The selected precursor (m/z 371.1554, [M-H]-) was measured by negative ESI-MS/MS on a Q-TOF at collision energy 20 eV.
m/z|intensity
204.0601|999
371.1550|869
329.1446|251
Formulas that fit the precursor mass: C19H24N4O2S (+1.8 ppm), C15H24N4O7 (-4.9 ppm), C21H22F2N2O2 (-6.1 ppm), C16H26Cl2N6 (+8.3 ppm); 83 CHNOPSFCl formulas within 10 ppm
Identify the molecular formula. C19H24N4O2S
Give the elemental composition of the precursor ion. C19H23N4O2S-
DBE: 10
Structural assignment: CC(=O)NC1(C(=O)Nc2ccc(Sc3nccn3C)cc2)CCCCC1
